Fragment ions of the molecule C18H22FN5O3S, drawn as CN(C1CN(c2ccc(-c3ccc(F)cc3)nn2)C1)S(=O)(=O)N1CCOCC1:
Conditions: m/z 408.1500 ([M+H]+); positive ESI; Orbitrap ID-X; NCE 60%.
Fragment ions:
strong (>30%): 202.0774 214.0775 100.0754
medium (5-30%): 228.0932 57.0571 173.0509 56.0493 70.0649
